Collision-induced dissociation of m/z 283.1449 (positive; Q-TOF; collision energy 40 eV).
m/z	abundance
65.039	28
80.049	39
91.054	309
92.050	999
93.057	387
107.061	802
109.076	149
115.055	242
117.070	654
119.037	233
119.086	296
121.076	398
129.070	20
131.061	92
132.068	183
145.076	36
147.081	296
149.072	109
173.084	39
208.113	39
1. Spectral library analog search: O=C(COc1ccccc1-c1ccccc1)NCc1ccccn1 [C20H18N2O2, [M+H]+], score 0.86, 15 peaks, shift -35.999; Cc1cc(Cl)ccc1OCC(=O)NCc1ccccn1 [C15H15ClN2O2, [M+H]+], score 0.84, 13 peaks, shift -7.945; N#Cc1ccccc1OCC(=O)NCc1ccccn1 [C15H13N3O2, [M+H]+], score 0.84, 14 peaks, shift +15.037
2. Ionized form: [M+H]+
3. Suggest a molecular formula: C17H18N2O2
4. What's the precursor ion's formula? C17H19N2O2+
5. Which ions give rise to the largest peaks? 147.081 C10H11O+; 121.076 C7H9N2+; 119.086 C9H11+; 117.070 C9H9+; 107.061 C6H7N2+; 93.057 C6H7N+; 92.050 C6H6N+; 91.054 C7H7+
6. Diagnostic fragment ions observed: 91.054 = benzyl/tropylium
7. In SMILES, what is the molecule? O=C(COc1ccc2c(c1)CCC2)NCc1ccccn1
